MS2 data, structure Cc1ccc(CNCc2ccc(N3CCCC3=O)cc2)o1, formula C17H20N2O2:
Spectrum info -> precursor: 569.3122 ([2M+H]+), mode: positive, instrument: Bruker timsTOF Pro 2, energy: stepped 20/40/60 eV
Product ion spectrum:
         Mass    I(rel) [%]
      95.0492            38
     174.0918           100
     191.1191            15
     256.1334             6
     285.1611            22
CCS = 230.9
